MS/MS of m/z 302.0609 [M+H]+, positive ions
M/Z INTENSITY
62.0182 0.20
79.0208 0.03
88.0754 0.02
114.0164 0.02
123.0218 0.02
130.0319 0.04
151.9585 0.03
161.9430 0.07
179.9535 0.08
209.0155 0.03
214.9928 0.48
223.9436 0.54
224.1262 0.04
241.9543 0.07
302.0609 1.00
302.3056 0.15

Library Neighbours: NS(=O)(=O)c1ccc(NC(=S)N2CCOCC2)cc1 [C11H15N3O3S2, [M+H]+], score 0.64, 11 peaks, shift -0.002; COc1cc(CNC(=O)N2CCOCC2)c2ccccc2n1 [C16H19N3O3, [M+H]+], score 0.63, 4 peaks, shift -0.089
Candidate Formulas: C12H16NO4PS (-0.5 ppm), C13H16ClNO3S (-1.1 ppm), C22H7NO (+2.9 ppm), C9H17FNO5PS (-4.3 ppm), C8H10F3N3O6 (+4.8 ppm); 27 CHNOPSFCl formulas within 5 ppm
Formula: C13H16ClNO3S
Neutral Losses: C4H9NO (morpholine) to 214.9928
Smiles: CCOc1cc(C(=S)N2CCOCC2)cc(Cl)c1O
Name: 2-chloro-6-ethoxy-4-(4-morpholinylcarbothioyl)phenol
Instrument: Orbitrap ID-X
Collision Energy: 20% (normalized)
